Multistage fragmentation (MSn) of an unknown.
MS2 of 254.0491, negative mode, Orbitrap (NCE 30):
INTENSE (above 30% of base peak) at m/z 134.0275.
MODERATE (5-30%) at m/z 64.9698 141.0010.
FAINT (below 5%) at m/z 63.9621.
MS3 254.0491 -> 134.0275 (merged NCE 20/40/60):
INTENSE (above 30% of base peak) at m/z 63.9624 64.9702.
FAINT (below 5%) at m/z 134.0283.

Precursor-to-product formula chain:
C11H12NO4S- -(C7H4O2)-> C4H8NO2S-
Selected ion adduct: [M-H]-
Give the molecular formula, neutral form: C11H13NO4S
Identify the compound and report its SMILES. C=CCN(C)S(=O)(=O)c1cccc(C(=O)O)c1
